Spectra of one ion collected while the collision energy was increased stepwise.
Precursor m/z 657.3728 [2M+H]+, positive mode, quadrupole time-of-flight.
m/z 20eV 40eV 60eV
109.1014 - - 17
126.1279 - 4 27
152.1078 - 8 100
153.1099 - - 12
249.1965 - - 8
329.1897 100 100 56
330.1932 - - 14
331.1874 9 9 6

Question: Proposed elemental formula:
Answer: C16H28N2O3S
Question: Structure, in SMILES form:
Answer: CS(=O)(=O)C1CCCC(NC(=O)N2CC3CCCCC3C2)C1
